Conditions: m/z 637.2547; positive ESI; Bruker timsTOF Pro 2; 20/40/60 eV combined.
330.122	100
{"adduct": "[2M+Na]+", "formula": "C18H17N3O2", "fragments": "330.122 C18H17N3NaO2+"}
